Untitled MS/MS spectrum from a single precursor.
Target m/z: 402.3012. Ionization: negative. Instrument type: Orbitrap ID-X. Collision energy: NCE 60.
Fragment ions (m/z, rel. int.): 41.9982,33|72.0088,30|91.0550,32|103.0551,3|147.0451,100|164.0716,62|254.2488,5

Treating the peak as [M-H]- leaves a neutral of 402.3012 + 1.0073 = 403.3085 Da.
7 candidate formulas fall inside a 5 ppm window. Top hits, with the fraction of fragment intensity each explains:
C25H41NO3 -0.4 ppm, 100%
C19H42N5O2P +2.1 ppm, 38%
C18H38FN7O2 +3.4 ppm, 38%
C25H41NO3 was retained as the molecular formula: -0.4 ppm, RDBE 6, best fragment agreement.
How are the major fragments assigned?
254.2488 C16H32NO-, loss of C9H8O2
164.0716 C9H10NO2-, loss of C16H30O
147.0451 C9H7O2-, loss of C16H33NO
103.0551 C8H7-, loss of C17H33NO3
91.0550 C7H7-, loss of C18H33NO3
72.0088 C2H2NO2-, loss of C23H38O
41.9982 CNO-, loss of C24H40O2; cyanate
Assign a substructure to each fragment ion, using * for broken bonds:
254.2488 *NC(=O)CCCCCCCCCCCCC(C)C
164.0716 *NC(Cc1ccccc1)C(=O)O
147.0451 *C(Cc1ccccc1)C(=O)O
103.0551 *C(*)Cc1ccccc1
In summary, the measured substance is CC(C)CCCCCCCCCCCCC(=O)NC(Cc1ccccc1)C(=O)O, of composition C25H41NO3.
Stereoisomers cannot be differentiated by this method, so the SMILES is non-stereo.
